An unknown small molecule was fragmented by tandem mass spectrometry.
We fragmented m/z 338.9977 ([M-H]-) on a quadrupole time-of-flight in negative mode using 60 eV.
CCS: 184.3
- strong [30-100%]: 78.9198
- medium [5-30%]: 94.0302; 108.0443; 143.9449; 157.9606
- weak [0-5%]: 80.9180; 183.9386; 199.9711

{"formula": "C13H13BrN2O4", "smiles": "Cc1oc(CNC(=O)c2cc(Br)cn2C)cc1C(=O)O", "name": "5-{[(4-bromo-1-methyl-1H-pyrrol-2-yl)formamido]methyl}-2-methylfuran-3-carboxylic acid"}
